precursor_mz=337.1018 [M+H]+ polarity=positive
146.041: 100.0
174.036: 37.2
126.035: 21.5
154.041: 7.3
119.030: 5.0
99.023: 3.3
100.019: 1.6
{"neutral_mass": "336.0944", "candidate_formulas": "C16H17FN2O3S (+0.4 ppm), C24H13FO (-1.5 ppm), C21H14F2O2 (-4.9 ppm), C12H13FN8OS (+8.4 ppm); 90 CHNOPSFCl formulas within 10 ppm", "formula": "C16H17FN2O3S", "precursor_ion": "C16H18FN2O3S+", "rdbe": "9", "smiles": "c12cccnc1c(C(=O)N1CCC(C)S(=O)(=O)CC1)cc(F)c2", "instrument": "Bruker timsTOF Pro 2", "collision_energy": "60 eV", "ccs": "169.6"}
